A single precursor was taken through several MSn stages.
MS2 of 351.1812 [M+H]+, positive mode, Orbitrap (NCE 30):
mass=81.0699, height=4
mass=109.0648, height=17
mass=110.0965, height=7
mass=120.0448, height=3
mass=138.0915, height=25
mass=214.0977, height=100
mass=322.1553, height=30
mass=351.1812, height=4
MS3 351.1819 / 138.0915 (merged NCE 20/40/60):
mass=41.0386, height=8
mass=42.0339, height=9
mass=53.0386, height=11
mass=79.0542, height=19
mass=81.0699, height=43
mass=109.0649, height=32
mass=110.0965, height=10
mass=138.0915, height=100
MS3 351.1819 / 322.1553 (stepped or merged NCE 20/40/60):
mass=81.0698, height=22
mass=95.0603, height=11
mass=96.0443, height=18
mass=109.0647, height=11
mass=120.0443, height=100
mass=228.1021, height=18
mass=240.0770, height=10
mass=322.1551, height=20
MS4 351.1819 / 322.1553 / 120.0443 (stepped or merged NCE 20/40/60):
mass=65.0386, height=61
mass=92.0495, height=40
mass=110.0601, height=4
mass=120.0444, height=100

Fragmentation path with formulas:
C20H23N4O2+, minus C12H11N3O gives C8H12NO+
C20H23N4O2+, minus CH3N gives C19H20N3O2+, minus C12H14N2O gives C7H6NO+
{"formula": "C20H22N4O2", "smiles": "O=C(Nc1cccnc1)c1ccc(NC(=O)C2CC23CCNCC3)cc1"}
